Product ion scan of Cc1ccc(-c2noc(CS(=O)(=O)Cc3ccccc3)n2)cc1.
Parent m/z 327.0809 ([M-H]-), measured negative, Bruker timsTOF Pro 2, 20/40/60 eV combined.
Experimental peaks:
155.0173 (int. 8)
172.0641 (int. 49)
236.0264 (int. 73)
327.0810 (int. 100)
